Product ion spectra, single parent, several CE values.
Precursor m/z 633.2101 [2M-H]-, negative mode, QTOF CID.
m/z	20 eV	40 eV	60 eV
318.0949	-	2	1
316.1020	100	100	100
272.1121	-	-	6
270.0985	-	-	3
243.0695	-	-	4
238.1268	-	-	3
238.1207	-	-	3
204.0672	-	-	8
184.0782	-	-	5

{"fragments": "316.1020 C17H18NO3S-", "formula": "C17H19NO3S", "smiles": "Cc1scc(C(=O)Nc2ccc(CC(C)C(=O)O)cc2)c1C"}
